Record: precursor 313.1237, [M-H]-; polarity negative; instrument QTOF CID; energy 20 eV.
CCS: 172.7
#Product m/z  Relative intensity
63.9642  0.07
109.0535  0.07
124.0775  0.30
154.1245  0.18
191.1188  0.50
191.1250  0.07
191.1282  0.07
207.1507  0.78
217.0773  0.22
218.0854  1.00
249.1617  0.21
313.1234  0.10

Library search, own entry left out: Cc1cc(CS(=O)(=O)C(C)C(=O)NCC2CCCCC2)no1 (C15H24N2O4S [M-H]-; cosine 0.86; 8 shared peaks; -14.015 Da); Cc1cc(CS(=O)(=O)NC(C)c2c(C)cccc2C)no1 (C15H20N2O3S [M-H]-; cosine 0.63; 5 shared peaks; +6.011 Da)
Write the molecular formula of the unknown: C14H22N2O4S
Write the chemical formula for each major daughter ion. 218.0854 C9H16NO3S-; 217.0773 C9H15NO3S-; 154.1245 C9H16NO-; 124.0775 C7H10NO-; 109.0535 C6H7NO-; 63.9642 O2S-
What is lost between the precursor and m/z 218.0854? C5H5NO
Structural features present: amide; sulfone
Suggested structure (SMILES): Cc1cc(CS(=O)(=O)C(C)C(=O)NC2CCCCC2)no1
